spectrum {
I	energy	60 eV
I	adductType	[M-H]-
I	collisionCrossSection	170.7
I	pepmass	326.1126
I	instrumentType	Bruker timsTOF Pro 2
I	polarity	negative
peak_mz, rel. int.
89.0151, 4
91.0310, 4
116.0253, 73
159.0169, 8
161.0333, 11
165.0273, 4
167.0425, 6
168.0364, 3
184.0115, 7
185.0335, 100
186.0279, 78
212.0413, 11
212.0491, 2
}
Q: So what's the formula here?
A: C15H16F3N3O2
Q: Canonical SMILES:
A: N#Cc1ccc(C(F)(F)F)nc1NC1CCOC2(CCOC2)C1
